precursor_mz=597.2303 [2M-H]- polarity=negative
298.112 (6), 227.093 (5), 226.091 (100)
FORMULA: C14H21NO4S
FRAGMENTS: 298.112 C14H20NO4S-, 226.091 C11H16NO2S-
SMILES: N(CCC(=O)O)(C(C)C)S(=O)(=O)c1ccccc1CC
NAME: 3-[N-(propan-2-yl)-2-ethylbenzenesulfonamido]propanoic acid
INSTRUMENT: Bruker timsTOF Pro 2
COLLISION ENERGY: 40 eV
CCS: 235.5
